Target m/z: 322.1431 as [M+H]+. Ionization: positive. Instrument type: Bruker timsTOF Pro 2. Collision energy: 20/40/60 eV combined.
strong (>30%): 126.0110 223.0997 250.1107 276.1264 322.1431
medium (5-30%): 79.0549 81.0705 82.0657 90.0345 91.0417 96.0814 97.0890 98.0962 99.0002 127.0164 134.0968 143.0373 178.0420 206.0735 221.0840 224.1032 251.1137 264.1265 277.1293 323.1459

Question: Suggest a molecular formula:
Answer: C15H20ClN5O
Question: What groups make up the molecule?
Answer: alcohol, secondary amine, pyridine, aryl chloride
Question: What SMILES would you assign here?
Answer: OCc1cn(C2CCCCC2NCc2ccc(Cl)cn2)nn1
